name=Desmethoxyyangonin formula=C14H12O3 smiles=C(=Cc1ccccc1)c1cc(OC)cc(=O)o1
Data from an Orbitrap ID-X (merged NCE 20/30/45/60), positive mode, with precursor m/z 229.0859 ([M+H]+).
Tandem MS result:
mz,intensity,formula
68.9967,88,
103.0538,255,C8H7+
115.0538,99,
131.0489,290,
141.0695,213,
152.0616,93,C12H8+
168.0567,57,C12H8O+
169.0647,78,C12H9O+
183.0804,65,C13H11O+
186.0674,75,C12H10O2+
201.0910,248,C13H13O2+
229.0858,999,C14H13O3+
